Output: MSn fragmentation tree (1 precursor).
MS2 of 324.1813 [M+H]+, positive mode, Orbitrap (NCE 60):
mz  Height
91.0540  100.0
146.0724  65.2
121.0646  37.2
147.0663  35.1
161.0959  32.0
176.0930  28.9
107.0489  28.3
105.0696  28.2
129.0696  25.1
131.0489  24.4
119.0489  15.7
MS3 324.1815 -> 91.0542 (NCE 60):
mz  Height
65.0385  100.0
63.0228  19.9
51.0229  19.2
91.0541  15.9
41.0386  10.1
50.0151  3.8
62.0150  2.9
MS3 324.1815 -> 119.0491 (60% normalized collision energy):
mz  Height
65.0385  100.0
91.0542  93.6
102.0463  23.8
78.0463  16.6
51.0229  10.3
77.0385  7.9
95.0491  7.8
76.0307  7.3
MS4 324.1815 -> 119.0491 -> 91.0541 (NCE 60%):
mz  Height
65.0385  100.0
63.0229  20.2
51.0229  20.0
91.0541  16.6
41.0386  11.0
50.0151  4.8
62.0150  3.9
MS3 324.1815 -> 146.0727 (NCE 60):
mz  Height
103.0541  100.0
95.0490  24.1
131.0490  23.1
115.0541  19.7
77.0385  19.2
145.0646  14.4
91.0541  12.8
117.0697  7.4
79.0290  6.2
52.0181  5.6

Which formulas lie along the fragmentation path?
C18H22N5O+ -(C11H15N5O)-> C7H7+
C18H22N5O+ -(C10H15N5)-> C8H7O+ -(CO)-> C7H7+
C18H22N5O+ -(C8H12N5)-> C10H10O+
What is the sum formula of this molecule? C18H21N5O
Identify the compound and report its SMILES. COc1cccc(C2CCCN2c2nc(C)nc3c2cnn3C)c1
